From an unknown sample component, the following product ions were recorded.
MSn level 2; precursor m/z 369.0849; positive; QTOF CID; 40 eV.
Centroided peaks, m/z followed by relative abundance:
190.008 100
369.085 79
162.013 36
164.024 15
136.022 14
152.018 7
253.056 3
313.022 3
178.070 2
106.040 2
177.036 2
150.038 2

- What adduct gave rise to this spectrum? [M+H]+
- MS2 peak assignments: 190.008 C8H4N3OS+, 162.013 C7H4N3S+, 136.022 C7H6NS+
- What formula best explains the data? C18H16N4OS2
- Give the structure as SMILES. CC1CSc2ccccc2N(C(=O)c2cnc(-c3ncccn3)s2)C1
